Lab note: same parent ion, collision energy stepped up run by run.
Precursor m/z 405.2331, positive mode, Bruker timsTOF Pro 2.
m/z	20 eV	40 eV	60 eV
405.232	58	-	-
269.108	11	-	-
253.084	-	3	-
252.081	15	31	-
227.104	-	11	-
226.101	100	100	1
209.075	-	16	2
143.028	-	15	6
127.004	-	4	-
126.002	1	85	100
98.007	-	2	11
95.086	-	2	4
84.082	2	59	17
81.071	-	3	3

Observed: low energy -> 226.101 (C10H16N3OS+) base peak; high energy -> 126.002 (C5H4NOS+) base peak.
Adduct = [M+H]+
Formula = C21H32N4O2S
Smiles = Cc1ncsc1C(=O)NC1CCN(C(=O)NC2CCC3CCCCC3C2)CC1
Name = N-(decahydronaphthalen-2-yl)-4-(4-methyl-1,3-thiazole-5-amido)piperidine-1-carboxamide
